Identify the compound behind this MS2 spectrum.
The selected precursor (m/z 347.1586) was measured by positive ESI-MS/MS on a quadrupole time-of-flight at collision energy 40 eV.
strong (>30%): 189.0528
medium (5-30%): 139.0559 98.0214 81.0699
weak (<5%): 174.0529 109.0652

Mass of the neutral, [M+H]+ basis: 347.1586 - 1.0073 = 346.1513 Da
Taking C16H21F3N2O3 from the 67 candidates at 10 ppm (+2.6 ppm error, RDBE 6).
Proposed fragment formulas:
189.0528 C9H8F3O+, loss of C7H14N2O2
98.0214 C2H3F3N+, loss of C14H19NO3
81.0699 C6H9+, loss of C10H13F3N2O3
Proposed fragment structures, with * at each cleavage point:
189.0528 *C(c1ccc(OC)cc1)C(F)(F)F
98.0214 *NC(*)C(F)(F)F
81.0699 *C1CCC(*)CC1
Verdict: COc1ccc(C(NC(=O)NC2CCC(O)CC2)C(F)(F)F)cc1 (formula C16H21F3N2O3).
